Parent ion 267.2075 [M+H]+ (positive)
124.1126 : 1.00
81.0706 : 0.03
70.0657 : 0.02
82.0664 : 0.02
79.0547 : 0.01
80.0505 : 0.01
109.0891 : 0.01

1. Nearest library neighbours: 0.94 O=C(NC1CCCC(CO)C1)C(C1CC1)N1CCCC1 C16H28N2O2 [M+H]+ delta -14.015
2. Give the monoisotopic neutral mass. 266.1994
3. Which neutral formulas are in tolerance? C8H26N8S (+0.4 ppm), C12H27FN2O3 (-1.3 ppm), C15H26N2O2 (+3.0 ppm), C10H27ClN6 (+6.2 ppm), C8H23FN8O (+8.8 ppm)
4. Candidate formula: C15H26N2O2
5. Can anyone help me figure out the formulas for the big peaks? 124.1126 C8H14N+; 81.0706 C6H9+
6. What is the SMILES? O=C(NCC1CCCC1O)C(C1CC1)N1CCCC1
7. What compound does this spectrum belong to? 2-cyclopropyl-N-{[(1S,2R)-2-hydroxycyclopentyl]methyl}-2-(pyrrolidin-1-yl)acetamide
8. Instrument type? Bruker timsTOF Pro 2
9. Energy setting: 40 eV
